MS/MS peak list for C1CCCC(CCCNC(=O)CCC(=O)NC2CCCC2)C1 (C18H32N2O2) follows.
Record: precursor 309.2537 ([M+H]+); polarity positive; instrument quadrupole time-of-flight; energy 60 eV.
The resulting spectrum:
67.054	2
69.070	33
72.044	69
81.070	3
82.029	26
83.085	20
100.039	100
Collision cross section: 193.6
